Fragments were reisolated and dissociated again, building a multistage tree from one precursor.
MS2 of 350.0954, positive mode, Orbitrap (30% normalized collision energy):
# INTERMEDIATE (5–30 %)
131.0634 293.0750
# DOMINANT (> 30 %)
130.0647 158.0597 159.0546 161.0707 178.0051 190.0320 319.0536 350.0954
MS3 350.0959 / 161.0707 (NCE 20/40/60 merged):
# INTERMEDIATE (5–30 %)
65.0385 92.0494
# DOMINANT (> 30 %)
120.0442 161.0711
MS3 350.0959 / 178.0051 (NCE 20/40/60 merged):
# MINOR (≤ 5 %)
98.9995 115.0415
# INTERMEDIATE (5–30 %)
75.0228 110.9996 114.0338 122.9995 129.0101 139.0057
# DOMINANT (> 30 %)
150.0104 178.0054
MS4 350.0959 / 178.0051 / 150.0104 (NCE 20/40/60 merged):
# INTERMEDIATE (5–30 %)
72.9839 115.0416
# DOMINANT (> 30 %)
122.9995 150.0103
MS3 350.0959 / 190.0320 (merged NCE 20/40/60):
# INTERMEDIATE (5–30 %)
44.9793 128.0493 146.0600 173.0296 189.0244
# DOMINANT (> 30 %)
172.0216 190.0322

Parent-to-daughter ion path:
C19H16N3O2S+, minus C10H7NOS gives C9H9N2O+
C19H16N3O2S+, minus C9H8N2O gives C10H8NOS+
{"adduct": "[M+H]+", "formula": "C19H15N3O2S", "smiles": "S(Cc1cc(=O)[nH]c2ccccc12)c1nc2ccccc2c(=O)n1C", "name": "3-methyl-2-{[(2-oxo-1,2-dihydro-4-quinolinyl)methyl]sulfanyl}-4(3H)-quinazolinone"}
